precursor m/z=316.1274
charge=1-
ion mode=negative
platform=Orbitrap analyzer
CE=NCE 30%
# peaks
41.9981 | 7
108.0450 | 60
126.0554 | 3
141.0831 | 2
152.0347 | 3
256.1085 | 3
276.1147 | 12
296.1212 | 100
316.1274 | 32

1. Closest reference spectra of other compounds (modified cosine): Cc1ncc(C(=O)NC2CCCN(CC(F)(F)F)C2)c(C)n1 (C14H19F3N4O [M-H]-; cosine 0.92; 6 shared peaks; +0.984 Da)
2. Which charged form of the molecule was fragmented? [M-H]-
3. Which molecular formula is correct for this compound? C14H18F3N3O2
4. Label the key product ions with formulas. 296.1212 C14H16F2N3O2-; 276.1147 C14H15FN3O2-; 256.1085 C14H14N3O2-; 108.0450 C6H6NO-; 41.9981 CNO-
5. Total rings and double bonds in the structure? 6
6. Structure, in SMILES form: Cn1cc(C(=O)NC2CCN(CC(F)(F)F)CC2)ccc1=O
